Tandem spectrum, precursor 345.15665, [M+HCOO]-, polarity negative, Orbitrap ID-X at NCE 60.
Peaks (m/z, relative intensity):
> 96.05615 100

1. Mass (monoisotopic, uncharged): 300.1586
2. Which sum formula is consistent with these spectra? C16H20N4O2
3. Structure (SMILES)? CC(=O)c1cccc(NC(=O)CC(C)n2nc(C)nc2C)c1
